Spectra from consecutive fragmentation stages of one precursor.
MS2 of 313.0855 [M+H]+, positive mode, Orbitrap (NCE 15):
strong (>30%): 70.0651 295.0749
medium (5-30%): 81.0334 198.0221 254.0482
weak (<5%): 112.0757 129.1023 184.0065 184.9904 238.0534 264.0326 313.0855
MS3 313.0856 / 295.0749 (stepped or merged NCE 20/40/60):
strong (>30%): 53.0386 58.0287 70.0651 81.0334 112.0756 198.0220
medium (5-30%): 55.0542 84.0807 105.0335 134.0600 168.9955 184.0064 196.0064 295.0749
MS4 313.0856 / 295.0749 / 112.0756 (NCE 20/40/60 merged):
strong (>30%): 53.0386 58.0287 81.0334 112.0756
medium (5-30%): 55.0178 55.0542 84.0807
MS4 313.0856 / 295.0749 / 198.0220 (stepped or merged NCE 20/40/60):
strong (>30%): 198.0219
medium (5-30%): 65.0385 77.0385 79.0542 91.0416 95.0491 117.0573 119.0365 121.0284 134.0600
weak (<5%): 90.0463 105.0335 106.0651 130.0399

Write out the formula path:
C13H17N2O5S+, minus H2O gives C13H15N2O4S+, minus C7H5NO3S gives C6H10NO+
C13H17N2O5S+, minus H2O gives C13H15N2O4S+, minus C5H7NO gives C8H8NO3S+
FORMULA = C13H16N2O5S
SMILES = CNC(=O)C1CCCN1S(=O)(=O)c1ccccc1C(=O)O
